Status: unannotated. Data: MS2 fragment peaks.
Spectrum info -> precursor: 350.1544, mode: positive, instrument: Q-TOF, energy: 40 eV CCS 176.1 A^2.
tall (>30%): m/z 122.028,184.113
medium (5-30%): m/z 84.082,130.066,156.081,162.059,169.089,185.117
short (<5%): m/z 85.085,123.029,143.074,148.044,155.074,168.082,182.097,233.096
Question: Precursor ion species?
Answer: [M+H]+
Question: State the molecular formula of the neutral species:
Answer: C17H23N3O3S
Question: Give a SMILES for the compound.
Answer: CN(CC(=O)N1CCCCC1c1cc2ccccc2[nH]1)S(C)(=O)=O
Question: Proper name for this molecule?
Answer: N-{2-[2-(1H-indol-2-yl)piperidin-1-yl]-2-oxoethyl}-N-methylmethanesulfonamide
